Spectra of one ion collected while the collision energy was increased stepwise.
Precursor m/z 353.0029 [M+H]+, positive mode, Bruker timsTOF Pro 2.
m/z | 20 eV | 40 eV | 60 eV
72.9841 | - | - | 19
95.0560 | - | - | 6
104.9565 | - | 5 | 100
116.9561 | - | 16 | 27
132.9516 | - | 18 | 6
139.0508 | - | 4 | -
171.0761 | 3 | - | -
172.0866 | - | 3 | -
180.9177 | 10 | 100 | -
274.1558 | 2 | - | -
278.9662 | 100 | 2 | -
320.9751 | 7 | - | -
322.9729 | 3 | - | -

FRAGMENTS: 278.9662 C8H8ClN2O3S2+; 180.9177 C4H2ClO2S2+; 116.9561 C4H2ClS+
FORMULA: C11H13ClN2O5S2
SMILES: COC(=O)CC1C(=O)NCCN1S(=O)(=O)c1ccc(Cl)s1
